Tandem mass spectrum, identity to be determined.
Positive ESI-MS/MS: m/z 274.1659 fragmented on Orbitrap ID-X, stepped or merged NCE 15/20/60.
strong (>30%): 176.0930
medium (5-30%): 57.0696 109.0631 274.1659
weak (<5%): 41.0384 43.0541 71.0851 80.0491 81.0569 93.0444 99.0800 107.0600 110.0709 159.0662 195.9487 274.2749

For [M+H]+ the neutral molecule weighs 274.1659 - 1.0073 = 273.1586.
Mass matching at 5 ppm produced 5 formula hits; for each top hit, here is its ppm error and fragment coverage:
C14H19N5O -1.2 ppm, 97%
C6H21ClFN9 -2.3 ppm, 22%
C13H23NO5 +3.7 ppm, 22%
Evidence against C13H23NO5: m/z 176.0930 is matched only by C8H10N5+ from C14H19N5O.
C14H19N5O (-1.2 ppm, RDBE 8) gives the best fit to the product ions.
Fragment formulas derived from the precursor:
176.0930 C8H10N5+, loss of C6H10O
159.0662 C8H7N4+, loss of C6H13NO
99.0800 C6H11O+, loss of C8H9N5
93.0444 C5H5N2+, loss of C9H15N3O
80.0491 C5H6N+, loss of C9H14N4O
57.0696 C4H9+, loss of C10H11N5O; butyl cation
Possible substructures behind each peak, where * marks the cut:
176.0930 *Nc1ccnn1-c1ccc(C)nn1
159.0662 *c1ccnn1-c1ccc(C)nn1
99.0800 *C(=O)CC(C)(C)C
93.0444 *c1ccc(C)nn1
Structure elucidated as Cc1ccc(-n2nccc2NC(=O)CC(C)(C)C)nn1; its formula is C14H19N5O.
